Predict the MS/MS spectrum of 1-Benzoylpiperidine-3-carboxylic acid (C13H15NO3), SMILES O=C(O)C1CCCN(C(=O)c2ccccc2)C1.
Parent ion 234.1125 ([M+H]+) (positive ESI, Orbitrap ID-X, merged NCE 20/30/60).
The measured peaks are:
m/z (Th);rel. int.;Annotation
53.0384;31;C4H5+
77.0384;90;C6H5+
84.0806;59;C5H10N+
95.0489;445;C6H7O+
105.0334;999;C7H5O+
112.0756;93;C6H10NO+
148.0756;24;C9H10NO+
188.1071;45;C12H14NO+
216.1020;164;C13H14NO2+
234.1126;181;C13H16NO3+
